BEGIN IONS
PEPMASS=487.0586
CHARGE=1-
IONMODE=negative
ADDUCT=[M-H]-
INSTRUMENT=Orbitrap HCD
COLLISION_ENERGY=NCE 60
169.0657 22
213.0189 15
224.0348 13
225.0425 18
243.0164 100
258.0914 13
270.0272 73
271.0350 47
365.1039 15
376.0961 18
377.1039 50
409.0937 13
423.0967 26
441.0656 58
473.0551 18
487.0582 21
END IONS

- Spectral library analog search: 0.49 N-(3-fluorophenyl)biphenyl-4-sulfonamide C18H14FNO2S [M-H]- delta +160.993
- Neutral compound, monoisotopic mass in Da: 488.0678
- Proposed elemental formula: C25H16N2O7S
- What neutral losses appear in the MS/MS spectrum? NO2 (a nitro radical) to 441.0656
- Sum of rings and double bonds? 19
- Functional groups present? phenol, aniline nitrogen, nitro, sulfonamide, benzene ring
- Compound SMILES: O=c1c2cc([N+](=O)[O-])ccc2oc2cc(NS(=O)(=O)c3ccc(-c4ccccc4)cc3)cc(O)c12
- Name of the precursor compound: PGAM1-IN-2
